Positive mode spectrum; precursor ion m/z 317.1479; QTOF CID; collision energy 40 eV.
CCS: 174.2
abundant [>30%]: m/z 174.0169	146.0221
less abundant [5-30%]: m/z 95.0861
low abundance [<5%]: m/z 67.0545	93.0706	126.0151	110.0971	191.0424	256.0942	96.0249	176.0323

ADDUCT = [M+H]+
NEUTRAL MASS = 316.1399
PRECURSOR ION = C15H20F3N2O2+
FRAGMENTS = 174.0169 C7H3F3NO+; 146.0221 C6H3F3N+; 95.0861 C7H11+
FORMULA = C15H19F3N2O2
RDBE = 6
GROUPS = amide; methoxy; pyridine; piperidine; trifluoromethyl
SMILES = COCC1(C)CCN(C(=O)c2ccc(C(F)(F)F)nc2)CC1
